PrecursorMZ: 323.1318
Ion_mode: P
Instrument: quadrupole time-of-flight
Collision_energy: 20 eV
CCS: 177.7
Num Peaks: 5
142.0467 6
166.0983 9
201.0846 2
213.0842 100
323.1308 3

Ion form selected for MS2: [M+H]+. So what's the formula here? C15H16F2N4O2. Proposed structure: CN(CC(=O)Nc1cc(F)cc(F)c1)Cc1noc(C2CC2)n1.
